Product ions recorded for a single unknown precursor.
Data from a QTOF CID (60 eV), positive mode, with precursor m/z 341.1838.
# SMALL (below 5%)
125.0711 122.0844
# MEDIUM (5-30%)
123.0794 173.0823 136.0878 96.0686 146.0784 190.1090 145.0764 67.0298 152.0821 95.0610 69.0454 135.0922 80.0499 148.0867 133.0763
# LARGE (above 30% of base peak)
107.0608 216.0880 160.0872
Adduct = [M+H]+
Formula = C16H20N8O
Smiles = Cc1cc(C)nc(-n2nccc2NC(=O)NCCCn2ccnc2)n1
